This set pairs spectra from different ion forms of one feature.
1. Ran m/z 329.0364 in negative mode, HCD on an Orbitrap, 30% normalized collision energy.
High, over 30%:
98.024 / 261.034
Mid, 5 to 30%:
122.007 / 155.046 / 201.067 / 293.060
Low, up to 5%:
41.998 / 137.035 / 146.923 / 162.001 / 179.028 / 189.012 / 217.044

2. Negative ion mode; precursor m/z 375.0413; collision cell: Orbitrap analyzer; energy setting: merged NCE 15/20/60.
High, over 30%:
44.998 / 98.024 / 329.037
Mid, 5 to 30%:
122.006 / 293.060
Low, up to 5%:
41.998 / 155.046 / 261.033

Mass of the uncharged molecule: 330.0437 from 329.0364 as [M-H]-; 330.0431 from 375.0413 as [M+HCOO]-.
1. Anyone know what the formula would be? C13H15ClN2O4S
2. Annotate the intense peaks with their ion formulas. from the [M+HCOO]- precursor, 329.037 C13H14ClN2O4S-; 293.060 C13H13N2O4S-; 261.033 C12H9N2O3S-; 122.006 C6H4NS-; 98.024 C4H4NO2-
3. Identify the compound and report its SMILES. COC(CNC(=O)CN1C(=O)CCC1=O)c1ccc(Cl)s1
4. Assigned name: N-[2-(5-chlorothiophen-2-yl)-2-methoxyethyl]-2-(2,5-dioxopyrrolidin-1-yl)acetamide
